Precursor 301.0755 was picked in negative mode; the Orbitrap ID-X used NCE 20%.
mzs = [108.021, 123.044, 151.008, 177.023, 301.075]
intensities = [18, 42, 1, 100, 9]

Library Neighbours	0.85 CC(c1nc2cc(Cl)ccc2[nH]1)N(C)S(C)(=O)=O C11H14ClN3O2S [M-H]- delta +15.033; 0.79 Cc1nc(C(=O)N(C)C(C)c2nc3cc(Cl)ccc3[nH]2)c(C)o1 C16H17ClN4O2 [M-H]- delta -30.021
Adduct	[M-H]-
Candidate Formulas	C13H18O6S (+1.2 ppm), C15H15N2O3P (+2.5 ppm), C14H14N4O2S (-3.2 ppm), C13H19Cl2F3 (+3.9 ppm), C8H19ClN4O4S (+4.0 ppm); 25 CHNOPSFCl formulas within 5 ppm
Formula	C14H14N4O2S
Smiles	COc1ccc(OCCSc2ncnc3nc[nH]c23)cc1
